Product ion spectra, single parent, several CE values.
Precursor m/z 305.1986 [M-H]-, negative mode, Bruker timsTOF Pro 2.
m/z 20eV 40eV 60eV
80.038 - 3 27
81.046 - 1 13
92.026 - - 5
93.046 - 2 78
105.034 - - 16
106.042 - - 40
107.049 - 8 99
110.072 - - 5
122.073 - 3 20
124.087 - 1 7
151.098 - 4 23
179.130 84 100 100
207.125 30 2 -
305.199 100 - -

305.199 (C16H25N4O2-) rules the low-energy spectrum, and 179.130 (C9H15N4-) rules the high-energy one.
Fragment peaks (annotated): 207.125 C10H15N4O-; 179.130 C9H15N4-; 151.098 C7H11N4-; 122.073 C6H8N3-; 107.049 C7H7O-; 106.042 C5H4N3-; 105.034 C7H5O-; 93.046 C5H5N2-. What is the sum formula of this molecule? C16H26N4O2. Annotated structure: CCN1CCN(C(=O)C2(O)CCCCC2)CC1c1ncc[nH]1.
